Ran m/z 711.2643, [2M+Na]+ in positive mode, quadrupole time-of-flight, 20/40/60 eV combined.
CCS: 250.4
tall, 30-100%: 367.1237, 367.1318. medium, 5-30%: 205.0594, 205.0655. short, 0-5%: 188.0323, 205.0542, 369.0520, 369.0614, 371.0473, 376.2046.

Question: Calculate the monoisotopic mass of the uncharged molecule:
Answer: 344.1372
Question: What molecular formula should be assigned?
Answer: C18H20N2O5
Question: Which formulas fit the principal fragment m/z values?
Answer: 205.0594 C8H10N2NaO3+
Question: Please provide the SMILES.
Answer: CC(NC(=O)c1ccoc1)C(=O)NC(C)(C)c1ccc2c(c1)OCO2
